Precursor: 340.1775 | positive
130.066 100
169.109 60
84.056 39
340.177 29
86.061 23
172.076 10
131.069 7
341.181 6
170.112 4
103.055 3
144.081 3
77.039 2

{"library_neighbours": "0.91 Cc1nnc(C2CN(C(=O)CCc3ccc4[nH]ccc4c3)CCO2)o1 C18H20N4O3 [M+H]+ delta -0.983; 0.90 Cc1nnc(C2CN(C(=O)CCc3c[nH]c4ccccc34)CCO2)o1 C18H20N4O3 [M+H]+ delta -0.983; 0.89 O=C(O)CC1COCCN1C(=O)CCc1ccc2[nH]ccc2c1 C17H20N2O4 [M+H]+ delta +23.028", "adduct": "[M+H]+", "formula": "C18H21N5O2", "fragments": "172.076 C11H10NO+, 169.109 C7H13N4O+, 130.066 C9H8N+, 86.061 C4H8NO+, 84.056 C3H6N3+", "smiles": "Cn1ncnc1C1COCCN1C(=O)CCc1ccc2[nH]ccc2c1", "instrument": "Bruker timsTOF Pro 2", "collision_energy": "20/40/60 eV combined", "ccs": "170.7"}
